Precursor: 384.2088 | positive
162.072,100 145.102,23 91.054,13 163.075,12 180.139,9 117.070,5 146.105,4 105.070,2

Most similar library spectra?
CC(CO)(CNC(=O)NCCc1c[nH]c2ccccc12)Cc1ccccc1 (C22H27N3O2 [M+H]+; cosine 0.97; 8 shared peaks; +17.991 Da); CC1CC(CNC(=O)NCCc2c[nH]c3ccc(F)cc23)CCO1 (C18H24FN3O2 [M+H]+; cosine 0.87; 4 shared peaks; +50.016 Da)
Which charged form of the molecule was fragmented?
[M+H]+
Neutral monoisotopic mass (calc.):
383.2009
Empirical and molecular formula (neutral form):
C22H26FN3O2
Label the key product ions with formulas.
162.072 C10H9FN+, 117.070 C9H9+, 91.054 C7H7+
Identify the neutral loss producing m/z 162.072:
C12H18N2O2
Which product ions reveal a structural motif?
91.054 = benzyl/tropylium
Top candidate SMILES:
CC(CO)(CNC(=O)NCCc1c[nH]c2ccc(F)cc12)Cc1ccccc1
Instrument:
Bruker timsTOF Pro 2
Collision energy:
40 eV
CCS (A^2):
184.4
